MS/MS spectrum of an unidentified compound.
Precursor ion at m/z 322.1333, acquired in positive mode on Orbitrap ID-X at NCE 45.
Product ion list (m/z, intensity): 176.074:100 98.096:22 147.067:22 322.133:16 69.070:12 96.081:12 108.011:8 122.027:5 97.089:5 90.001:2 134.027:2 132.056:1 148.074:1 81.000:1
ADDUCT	[M+H]+
NEUTRAL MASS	321.1259
PRECURSOR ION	C14H20N5O2S+
FORMULA	C14H19N5O2S
RDBE	8
SMILES	CS(=O)(=O)N1CCC(CNc2ncnc3cnccc23)CC1
